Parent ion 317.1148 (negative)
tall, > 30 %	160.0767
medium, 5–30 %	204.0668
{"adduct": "[M-H]-", "formula": "C16H18N2O5", "fragments": "204.0668 C11H10NO3-; 160.0767 C10H10NO-", "smiles": "CC(=O)N1CCc2cc(C(=O)N3CCOCC3C(=O)O)ccc21", "instrument": "Bruker timsTOF Pro 2", "collision_energy": "40 eV", "ccs": "186.6"}
